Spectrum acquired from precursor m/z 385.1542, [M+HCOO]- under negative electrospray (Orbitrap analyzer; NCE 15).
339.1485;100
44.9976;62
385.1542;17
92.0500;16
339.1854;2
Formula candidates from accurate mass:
C16H25N2O4P (+2.4 ppm), C15H24N4O3S (-2.7 ppm), C16H30Cl2O3 (-3.5 ppm); 22 CHNOPSFCl formulas within 5 ppm
Composition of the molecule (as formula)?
C15H24N4O3S
Which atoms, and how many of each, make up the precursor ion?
C16H25N4O5S-
Output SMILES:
CN(C)S(=O)(=O)N1CCC(CNC(=O)Nc2ccccc2)CC1
